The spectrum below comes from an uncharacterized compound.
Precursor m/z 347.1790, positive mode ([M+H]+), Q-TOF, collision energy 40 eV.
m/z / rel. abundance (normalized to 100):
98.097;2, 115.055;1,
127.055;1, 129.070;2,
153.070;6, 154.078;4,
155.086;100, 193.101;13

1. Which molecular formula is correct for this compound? C19H26N2O2S
2. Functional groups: tertiary amine; sulfonamide; benzene ring; piperidine
3. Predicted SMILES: CC(c1ccc2ccccc2c1)N1CCCC(CNS(C)(=O)=O)C1
